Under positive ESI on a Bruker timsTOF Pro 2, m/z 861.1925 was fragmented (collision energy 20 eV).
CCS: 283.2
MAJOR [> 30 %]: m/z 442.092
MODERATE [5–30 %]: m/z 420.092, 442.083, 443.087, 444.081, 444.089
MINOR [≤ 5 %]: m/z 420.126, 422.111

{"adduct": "[2M+Na]+", "formula": "C23H18ClN3O3", "fragments": "442.092 C23H18ClN3NaO3+", "rdbe": "16"}
